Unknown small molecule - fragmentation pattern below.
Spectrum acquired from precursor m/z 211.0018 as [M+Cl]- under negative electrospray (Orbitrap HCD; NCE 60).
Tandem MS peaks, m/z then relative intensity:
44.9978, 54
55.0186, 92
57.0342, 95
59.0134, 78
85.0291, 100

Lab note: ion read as [M+Cl]-, so M = 211.0018 - 34.9694 = 176.0324 Da.
Exam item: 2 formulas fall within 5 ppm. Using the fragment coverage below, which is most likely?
C6H8O6 +1.8 ppm, 100%
C7H12OS2 -3.2 ppm, 45%
m/z 85.0291: C4H5O2- (C6H8O6); unassigned (C7H12OS2).
Highest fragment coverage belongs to C6H8O6, which deviates by +1.8 ppm and has RDBE 3.
Annotated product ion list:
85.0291 C4H5O2-, loss of C2H3ClO4
59.0134 C2H3O2-, loss of C4H5ClO4; acetate or sugar cross-ring ion
57.0342 C3H5O-, loss of C3H3ClO5
55.0186 C3H3O-, loss of C3H5ClO5
44.9978 CHO2-, loss of C5H7ClO4
The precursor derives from D-Glucurono-3,6-lactone (C6H8O6), SMILES O=CC(O)C1OC(=O)C(O)C1O.
Biosynthetic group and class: Carbohydrates / Saccharides / Monosaccharides
